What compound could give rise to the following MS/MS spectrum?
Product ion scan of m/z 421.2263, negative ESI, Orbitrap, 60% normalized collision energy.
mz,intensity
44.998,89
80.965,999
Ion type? [M-H]-. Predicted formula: C20H38O7S. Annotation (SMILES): CCCCC(CC)COC(=O)CC(C(=O)OCC(CC)CCCC)S(=O)(=O)O. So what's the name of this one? Docusate.
